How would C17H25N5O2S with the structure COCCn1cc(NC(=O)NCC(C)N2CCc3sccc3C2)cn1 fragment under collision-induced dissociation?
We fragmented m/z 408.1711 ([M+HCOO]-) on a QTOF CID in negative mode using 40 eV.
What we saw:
[81.0321,22],
[109.0115,14],
[121.0116,7],
[140.0830,100],
[149.0711,5],
[221.0759,40],
[221.0857,7],
[362.1680,7]
